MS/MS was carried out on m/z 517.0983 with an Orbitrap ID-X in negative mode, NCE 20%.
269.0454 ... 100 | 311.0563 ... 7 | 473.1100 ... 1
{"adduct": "[M-H]-", "neutral_mass": "518.1060", "formula": "C24H22O13", "fragments": "311.0563 C17H11O6-; 269.0454 C15H9O5-", "class": "Phenylpropanoids and polyketides > Flavonoids", "smiles": "O=C(O)CC(=O)OCC1OC(Oc2cc(O)c3c(=O)cc(-c4ccc(O)cc4)oc3c2)C(O)C(O)C1O", "name": "6''-Malonylcosmosiin"}
